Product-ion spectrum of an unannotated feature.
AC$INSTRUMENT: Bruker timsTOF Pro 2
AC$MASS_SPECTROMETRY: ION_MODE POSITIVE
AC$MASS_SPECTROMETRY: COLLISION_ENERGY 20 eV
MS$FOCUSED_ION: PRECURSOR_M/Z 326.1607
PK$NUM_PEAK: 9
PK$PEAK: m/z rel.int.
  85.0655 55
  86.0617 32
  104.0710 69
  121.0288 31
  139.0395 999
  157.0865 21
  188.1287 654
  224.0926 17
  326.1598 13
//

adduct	[M+H]+
neutral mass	325.1525
precursor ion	C16H24NO6+
fragments	188.1287 C9H18NO3+; 139.0395 C7H7O3+; 121.0288 C7H5O2+; 104.0710 C4H10NO2+; 86.0617 C4H8NO+; 85.0655 C5H9O+
formula	C16H23NO6
rdbe	6
groups	carboxylic acid; amide; furan
smiles	Cc1oc(CN(C)C(=O)CCOCC2CCCO2)cc1C(=O)O
